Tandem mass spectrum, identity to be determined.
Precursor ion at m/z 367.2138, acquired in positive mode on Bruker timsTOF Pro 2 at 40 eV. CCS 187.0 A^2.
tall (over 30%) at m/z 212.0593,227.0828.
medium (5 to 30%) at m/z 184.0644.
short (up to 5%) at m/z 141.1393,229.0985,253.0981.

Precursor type [M+H]+; M(neutral) = 367.2138 - 1.0073 = 366.2065 Da.
41 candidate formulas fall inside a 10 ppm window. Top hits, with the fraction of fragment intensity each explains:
C18H27FN4O3 -0.5 ppm, 100%
C14H26N10S +0.7 ppm, 100%
C21H26N4O2 +2.6 ppm, 100%
C16H27ClN8 +4.9 ppm, 100%
The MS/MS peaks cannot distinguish C21H26N4O2 from C14H26N10S. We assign C21H26N4O2 (+2.6 ppm error, RDBE 11).
Annotated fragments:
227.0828 C13H11N2O2+, loss of C8H16N2
212.0593 C12H8N2O2+, loss of C9H19N2
184.0644 C11H8N2O+, loss of C10H19N2O
Annotated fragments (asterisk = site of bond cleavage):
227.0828 *C(=O)c1cccnc1Nc1ccccc1OC
212.0593 *Oc1ccccc1Nc1ncccc1C(*)=O
184.0644 *Oc1ccccc1Nc1ncccc1*
Structure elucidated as COc1ccccc1Nc1ncccc1C(=O)N1CCCN(C2CC2)CC1; its formula is C21H26N4O2.
